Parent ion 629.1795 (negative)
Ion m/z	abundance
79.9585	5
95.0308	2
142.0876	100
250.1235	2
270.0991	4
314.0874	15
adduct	[2M-H]-
neutral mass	315.0941
formula	C14H18FNO4S
precursor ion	C28H35F2N2O8S2-
fragments	142.0876 C7H12NO2-, 79.9585 O3S-
smiles	O=C(O)CC1CCCN(S(=O)(=O)Cc2ccc(F)cc2)C1
instrument	Bruker timsTOF Pro 2
collision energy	60 eV
ccs	235.6
